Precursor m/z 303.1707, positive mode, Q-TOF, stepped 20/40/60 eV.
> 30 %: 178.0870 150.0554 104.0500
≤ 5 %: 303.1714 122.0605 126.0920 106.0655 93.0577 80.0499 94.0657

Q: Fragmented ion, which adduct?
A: [M+H]+
Q: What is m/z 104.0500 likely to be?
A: C7H6N+
Q: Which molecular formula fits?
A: C17H22N2O3
Q: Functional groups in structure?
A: ester, amide, pyridine
Q: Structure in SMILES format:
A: CCOC(=O)C(Cc1ccncc1)NC(=O)C1CC=CCC1
